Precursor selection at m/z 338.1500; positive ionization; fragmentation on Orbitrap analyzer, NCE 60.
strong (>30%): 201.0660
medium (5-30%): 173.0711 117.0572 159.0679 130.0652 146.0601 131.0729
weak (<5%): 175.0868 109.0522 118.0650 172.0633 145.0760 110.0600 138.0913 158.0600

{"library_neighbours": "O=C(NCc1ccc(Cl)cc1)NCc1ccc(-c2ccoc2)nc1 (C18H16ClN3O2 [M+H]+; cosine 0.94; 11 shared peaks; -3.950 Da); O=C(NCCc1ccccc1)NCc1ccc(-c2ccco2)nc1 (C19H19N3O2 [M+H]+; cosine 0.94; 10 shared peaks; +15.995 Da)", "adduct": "[M+H]+", "formula": "C19H19N3O3", "smiles": "CCOc1ccc(NC(=O)NCc2ccnc(-c3ccco3)c2)cc1"}
